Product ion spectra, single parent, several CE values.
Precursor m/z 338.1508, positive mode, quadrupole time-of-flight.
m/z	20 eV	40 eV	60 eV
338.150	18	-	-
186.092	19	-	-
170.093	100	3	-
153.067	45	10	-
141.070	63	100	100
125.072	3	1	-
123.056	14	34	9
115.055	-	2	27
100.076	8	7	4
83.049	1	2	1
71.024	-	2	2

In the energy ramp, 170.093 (C7H12N3O2+) starts as the base peak and 141.070 (C11H9+) ends as it.
1. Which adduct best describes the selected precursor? [M+H]+
2. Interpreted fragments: 186.092 C12H12NO+; 170.093 C7H12N3O2+; 153.067 C7H9N2O2+; 141.070 C11H9+; 123.056 C6H7N2O+
3. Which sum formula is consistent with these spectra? C19H19N3O3
4. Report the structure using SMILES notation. C1COCCC1(NC(=O)Cc1ccc2ccccc2c1)c1ncon1
